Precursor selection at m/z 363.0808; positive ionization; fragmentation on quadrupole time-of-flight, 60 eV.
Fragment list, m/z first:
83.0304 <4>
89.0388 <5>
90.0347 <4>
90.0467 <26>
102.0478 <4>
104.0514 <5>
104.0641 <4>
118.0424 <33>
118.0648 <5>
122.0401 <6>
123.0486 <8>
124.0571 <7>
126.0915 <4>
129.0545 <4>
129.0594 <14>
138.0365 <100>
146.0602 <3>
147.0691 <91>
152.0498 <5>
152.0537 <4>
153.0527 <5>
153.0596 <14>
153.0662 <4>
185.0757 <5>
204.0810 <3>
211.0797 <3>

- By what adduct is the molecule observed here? [M+H]+
- Which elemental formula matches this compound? C17H15FN2O4S
- Proposed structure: O=C1NCCc2ccc(S(=O)(=O)N3CCOc4cccc(F)c43)cc21
